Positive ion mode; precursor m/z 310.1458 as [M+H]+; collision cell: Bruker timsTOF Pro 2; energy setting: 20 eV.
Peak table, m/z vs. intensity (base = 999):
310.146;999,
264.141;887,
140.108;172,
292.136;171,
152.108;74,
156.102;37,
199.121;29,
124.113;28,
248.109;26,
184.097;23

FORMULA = C16H20FNO4
SMILES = O=C(O)CC1CCCN(C(=O)COc2ccccc2F)CC1
